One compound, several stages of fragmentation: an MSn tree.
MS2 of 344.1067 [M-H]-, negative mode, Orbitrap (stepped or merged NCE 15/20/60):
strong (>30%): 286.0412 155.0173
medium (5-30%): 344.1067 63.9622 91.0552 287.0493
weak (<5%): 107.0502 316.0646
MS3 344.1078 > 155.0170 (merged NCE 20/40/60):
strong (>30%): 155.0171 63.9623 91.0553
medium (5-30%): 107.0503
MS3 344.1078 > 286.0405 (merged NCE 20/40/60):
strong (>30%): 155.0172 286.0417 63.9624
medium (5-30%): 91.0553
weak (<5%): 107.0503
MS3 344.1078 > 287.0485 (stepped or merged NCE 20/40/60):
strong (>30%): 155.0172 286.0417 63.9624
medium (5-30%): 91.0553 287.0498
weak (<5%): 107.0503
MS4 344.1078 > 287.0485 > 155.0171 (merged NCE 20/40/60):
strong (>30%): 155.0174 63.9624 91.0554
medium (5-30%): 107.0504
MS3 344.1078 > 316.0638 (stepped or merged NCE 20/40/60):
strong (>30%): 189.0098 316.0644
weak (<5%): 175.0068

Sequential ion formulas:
C17H18N3O3S- -(C10H11N3O)-> C7H7O2S-
C17H18N3O3S- -(C3H8N)-> C14H10N2O3S-
C17H18N3O3S- -(C3H7N)-> C14H11N2O3S- -(C7H4N2O)-> C7H7O2S-
formula: C17H19N3O3S
smiles: c1c(NS(=O)(=O)c2ccc(C)cc2)ccc2onc(CN(C)C)c12
